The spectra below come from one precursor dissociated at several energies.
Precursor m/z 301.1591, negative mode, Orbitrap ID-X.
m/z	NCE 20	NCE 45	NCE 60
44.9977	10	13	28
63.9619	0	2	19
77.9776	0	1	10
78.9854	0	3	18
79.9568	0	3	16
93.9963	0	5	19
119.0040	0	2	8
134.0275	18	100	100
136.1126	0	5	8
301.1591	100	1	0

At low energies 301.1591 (C14H25N2O3S-) dominates the spectrum; 134.0275 (C4H8NO2S-) does so at high energies.
ADDUCT: [M-H]-
FRAGMENTS: 134.0275 C4H8NO2S-; 93.9963 CH4NO2S-; 79.9568 O3S-; 78.9854 CH3O2S-; 63.9619 O2S-
FORMULA: C14H26N2O3S
NAME: N-(1-{8-azaspiro[4.5]decan-8-yl}-2-methyl-1-oxopropan-2-yl)methanesulfonamide
SMILES: C1CCCC12CCN(C(=O)C(C)(C)NS(C)(=O)=O)CC2
